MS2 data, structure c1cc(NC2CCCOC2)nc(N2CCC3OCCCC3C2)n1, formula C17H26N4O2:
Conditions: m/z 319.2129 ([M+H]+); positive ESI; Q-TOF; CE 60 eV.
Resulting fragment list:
* 67.0544 <4.8> (C5H7+)
* 69.0450 <3.6>
* 81.0450 <8.4> (C4H5N2+)
* 85.0649 <4.0> (C5H9O+)
* 94.0404 <11.6> (C4H4N3+)
* 96.0564 <3.8> (C4H6N3+)
* 97.0650 <4.4> (C6H9O+)
* 111.0672 <4.7>
* 123.0670 <100.0> (C5H7N4+)
* 135.0673 <7.5> (C6H7N4+)
* 147.0669 <3.7> (C7H7N4+)
* 149.0826 <17.2> (C7H9N4+)
* 161.0823 <3.3> (C8H9N4+)
* 163.0986 <3.4> (C8H11N4+)
* 175.0987 <2.4> (C9H11N4+)
* 189.1136 <5.3> (C10H13N4+)
* 207.1244 <15.4> (C10H15N4O+)
* 233.1386 <3.7> (C12H17N4O+)
* 235.1558 <22.5> (C12H19N4O+)
* 319.2116 <4.6> (C17H27N4O2+)
Ion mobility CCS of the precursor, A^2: 182.8
